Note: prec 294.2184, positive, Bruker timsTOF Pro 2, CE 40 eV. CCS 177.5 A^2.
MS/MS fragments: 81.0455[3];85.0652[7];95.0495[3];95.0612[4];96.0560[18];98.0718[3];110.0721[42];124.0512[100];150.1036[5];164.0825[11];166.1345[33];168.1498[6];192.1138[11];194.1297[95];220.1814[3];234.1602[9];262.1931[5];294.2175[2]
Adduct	[M+H]+
Neutral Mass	293.2103
Precursor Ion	C16H28N3O2+
Formula	C16H27N3O2
Rdbe	5
Smiles	COC1(CC(=O)Nc2cnn(CCC(C)C)c2C)CCC1
Name	2-(1-methoxycyclobutyl)-N-[5-methyl-1-(3-methylbutyl)-1H-pyrazol-4-yl]acetamide
